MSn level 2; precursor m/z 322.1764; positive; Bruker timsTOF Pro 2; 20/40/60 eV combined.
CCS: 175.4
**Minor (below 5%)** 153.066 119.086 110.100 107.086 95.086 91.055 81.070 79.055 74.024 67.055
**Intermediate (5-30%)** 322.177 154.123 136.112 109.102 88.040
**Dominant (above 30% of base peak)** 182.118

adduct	[M+H]+
formula	C16H23N3O4
smiles	Cc1cc(NC(=O)CCN2C(C(=O)O)CC3CCCCC32)no1
